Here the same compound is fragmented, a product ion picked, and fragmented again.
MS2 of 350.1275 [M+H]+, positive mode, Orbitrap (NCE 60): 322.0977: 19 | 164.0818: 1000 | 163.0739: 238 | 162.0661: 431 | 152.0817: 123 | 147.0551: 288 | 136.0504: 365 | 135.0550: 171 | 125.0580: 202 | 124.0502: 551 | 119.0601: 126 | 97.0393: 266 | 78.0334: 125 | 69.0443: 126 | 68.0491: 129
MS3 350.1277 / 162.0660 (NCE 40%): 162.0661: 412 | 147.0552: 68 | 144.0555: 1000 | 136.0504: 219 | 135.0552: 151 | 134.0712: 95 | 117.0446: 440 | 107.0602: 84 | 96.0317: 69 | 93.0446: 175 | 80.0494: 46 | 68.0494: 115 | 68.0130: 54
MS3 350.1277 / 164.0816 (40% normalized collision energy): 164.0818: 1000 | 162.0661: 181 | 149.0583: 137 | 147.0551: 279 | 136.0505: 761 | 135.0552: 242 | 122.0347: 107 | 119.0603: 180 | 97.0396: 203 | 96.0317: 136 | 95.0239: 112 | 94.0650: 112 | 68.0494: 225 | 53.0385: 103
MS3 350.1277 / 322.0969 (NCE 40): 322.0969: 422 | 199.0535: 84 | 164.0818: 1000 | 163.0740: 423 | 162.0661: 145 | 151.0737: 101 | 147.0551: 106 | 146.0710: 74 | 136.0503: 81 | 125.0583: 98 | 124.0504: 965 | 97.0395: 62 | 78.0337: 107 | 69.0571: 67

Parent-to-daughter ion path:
C15H20N5O3S+, minus C7H12N2O2S gives C8H8N3O+
C15H20N5O3S+, minus C7H10N2O2S gives C8H10N3O+
C15H20N5O3S+, minus C2H4 gives C13H16N5O3S+
Q: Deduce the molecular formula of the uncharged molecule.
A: C15H19N5O3S
Q: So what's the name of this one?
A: N-[1-(3-ETHOXYPYRAZIN-2-YL)PYRROLIDIN-3-YL]PYRIDINE-3-SULFONAMIDE
Q: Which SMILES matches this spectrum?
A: CCOc1nccnc1N1CCC(NS(=O)(=O)c2cccnc2)C1
